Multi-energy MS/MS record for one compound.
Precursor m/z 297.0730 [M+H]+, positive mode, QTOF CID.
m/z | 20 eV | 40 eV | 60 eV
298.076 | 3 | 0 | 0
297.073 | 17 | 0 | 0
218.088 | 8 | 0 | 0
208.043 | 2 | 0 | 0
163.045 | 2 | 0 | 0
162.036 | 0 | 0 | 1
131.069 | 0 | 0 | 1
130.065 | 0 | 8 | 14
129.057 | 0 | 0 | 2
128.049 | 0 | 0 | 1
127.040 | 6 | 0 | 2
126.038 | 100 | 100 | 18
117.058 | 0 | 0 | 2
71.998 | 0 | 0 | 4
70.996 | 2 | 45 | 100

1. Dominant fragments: 126.038 C6H8NS+
2. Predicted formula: C13H16N2O2S2
3. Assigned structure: S(C)(=O)(=O)c1ccccc1NCc1csc(CC)n1
4. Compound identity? N-[(2-ethyl-1,3-thiazol-4-yl)methyl]-2-methanesulfonylaniline
